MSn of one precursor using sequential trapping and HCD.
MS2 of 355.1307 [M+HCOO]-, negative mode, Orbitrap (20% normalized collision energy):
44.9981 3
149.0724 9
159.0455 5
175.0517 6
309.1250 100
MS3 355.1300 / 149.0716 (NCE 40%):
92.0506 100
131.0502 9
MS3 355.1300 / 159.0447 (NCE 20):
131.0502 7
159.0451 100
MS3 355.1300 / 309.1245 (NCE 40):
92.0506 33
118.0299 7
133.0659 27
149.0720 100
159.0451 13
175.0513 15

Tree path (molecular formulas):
C19H19N2O5-, minus C11H10O4 gives C8H9N2O-
C19H19N2O5-, minus C9H12N2O3 gives C10H7O2-
C19H19N2O5-, minus CH2O2 gives C18H17N2O3-
formula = C18H18N2O3
smiles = CNC(=O)c1cccc(NC(=O)C2CCOc3ccccc32)c1
